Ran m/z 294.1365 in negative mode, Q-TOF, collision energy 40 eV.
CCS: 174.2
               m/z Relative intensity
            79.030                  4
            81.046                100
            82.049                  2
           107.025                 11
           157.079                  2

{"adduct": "[M-H]-", "neutral_mass": "295.1433", "candidate_formulas": "C16H17N5O (+1.6 ppm), C15H22ClN3O (-4.6 ppm), C10H22ClN5O3 (+9.0 ppm); 20 CHNOPSFCl formulas within 10 ppm", "formula": "C16H17N5O", "smiles": "Cn1cc(CNC(=O)Cc2ccn[nH]2)c(-c2ccccc2)n1", "name": "N-[(1-methyl-3-phenyl-1H-pyrazol-4-yl)methyl]-2-(1H-pyrazol-5-yl)acetamide"}
